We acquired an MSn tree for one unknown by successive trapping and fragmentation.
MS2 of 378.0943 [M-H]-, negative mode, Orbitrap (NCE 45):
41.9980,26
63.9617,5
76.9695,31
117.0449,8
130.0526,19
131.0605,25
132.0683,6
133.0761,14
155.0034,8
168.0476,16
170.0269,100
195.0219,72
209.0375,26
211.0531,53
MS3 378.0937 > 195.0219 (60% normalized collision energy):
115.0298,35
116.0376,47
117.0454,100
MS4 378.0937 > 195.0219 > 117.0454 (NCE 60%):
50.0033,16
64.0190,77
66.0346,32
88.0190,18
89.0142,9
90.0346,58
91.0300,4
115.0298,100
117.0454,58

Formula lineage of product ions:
C17H20N3O3S2- -(C9H13NOS)-> C8H7N2O2S-
formula: C17H21N3O3S2
smiles: CCCc1cc(C(=O)NN=C(C)c2ccc(NS(C)(=O)=O)cc2)cs1
